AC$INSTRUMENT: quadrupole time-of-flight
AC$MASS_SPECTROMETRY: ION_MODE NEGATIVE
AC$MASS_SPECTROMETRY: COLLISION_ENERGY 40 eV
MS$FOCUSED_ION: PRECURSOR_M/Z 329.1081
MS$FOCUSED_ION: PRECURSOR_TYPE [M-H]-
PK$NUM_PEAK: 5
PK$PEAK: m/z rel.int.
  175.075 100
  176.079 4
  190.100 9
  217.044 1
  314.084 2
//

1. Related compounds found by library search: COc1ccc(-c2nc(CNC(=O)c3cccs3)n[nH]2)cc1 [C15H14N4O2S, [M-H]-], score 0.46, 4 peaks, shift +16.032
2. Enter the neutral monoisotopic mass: 330.1150
3. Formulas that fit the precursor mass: C16H18N4O2S (+1.0 ppm), C12H21ClF2N2O4 (-1.3 ppm), C13H17ClF2N6 (-5.3 ppm), C14H17F3N4S (+8.4 ppm), C19H20FO2P (-9.4 ppm); 65 CHNOPSFCl formulas within 10 ppm
4. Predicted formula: C16H18N4O2S
5. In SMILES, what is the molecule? Cc1nc2c(c(C)c1CC(=O)NCc1cccs1)c(=O)[nH]n2C
